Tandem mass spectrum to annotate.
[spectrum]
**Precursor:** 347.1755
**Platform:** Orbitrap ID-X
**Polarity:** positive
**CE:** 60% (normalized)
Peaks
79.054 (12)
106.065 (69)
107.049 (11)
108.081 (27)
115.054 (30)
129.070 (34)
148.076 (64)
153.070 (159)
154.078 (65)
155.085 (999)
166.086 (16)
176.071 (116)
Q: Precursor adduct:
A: [M+H]+
Q: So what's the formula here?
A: C22H22N2O2
Q: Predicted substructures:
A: amide; benzene ring
Q: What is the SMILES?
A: CC(=O)Nc1ccc(C)c(C(=O)NC(C)c2cccc3ccccc23)c1
Q: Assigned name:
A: PLpro inhibitor
